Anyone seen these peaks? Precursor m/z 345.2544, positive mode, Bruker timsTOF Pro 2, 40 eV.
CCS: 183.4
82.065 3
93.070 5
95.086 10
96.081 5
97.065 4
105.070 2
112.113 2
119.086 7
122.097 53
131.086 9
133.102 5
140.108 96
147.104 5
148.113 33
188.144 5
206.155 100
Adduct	[M+H]+
Candidate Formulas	C21H32N2O2 (+2.2 ppm), C18H36N2O2S (-7.6 ppm), C18H33F5 (-9.1 ppm), C19H31F3N2 (+9.3 ppm); 15 CHNOPSFCl formulas within 10 ppm
Formula	C21H32N2O2
Smiles	Cc1ccc(C)c(C2CN(C(=O)CCC3CCNCC3)C(C)CO2)c1
